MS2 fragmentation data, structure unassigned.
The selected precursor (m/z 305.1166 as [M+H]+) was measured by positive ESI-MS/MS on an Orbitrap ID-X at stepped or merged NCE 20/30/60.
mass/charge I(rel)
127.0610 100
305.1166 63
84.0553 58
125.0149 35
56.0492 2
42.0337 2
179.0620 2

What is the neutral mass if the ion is [M+H]+? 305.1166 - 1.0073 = 304.1093 Da.
Mass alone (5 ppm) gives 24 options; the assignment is C15H17ClN4O, error +0.8 ppm, RDBE 9.
Assign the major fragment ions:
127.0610 C4H7N4O+, loss of C11H11Cl
125.0149 C7H6Cl+, loss of C8H12N4O; chlorobenzyl
84.0553 C3H6N3+, loss of C12H12ClNO
Each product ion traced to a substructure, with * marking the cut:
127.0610 *NC(=O)c1cnnn1C
125.0149 *C(*)c1ccc(Cl)cc1
84.0553 *c1cnnn1C
Conclusion: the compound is Cn1nncc1C(=O)NC(c1ccc(Cl)cc1)C1CCC1, formula C15H17ClN4O.
Isomers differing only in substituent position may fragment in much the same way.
